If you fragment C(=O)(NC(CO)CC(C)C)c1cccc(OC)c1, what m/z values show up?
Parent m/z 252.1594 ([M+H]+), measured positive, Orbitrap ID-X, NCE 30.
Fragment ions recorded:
# m/z  Abund  label
55.0540  0.10  C4H7+
83.0851  0.11  C6H11+
100.1116  0.04  C6H14N+
125.0593  0.06  C7H9O2+
135.0435  1.00  C8H7O2+
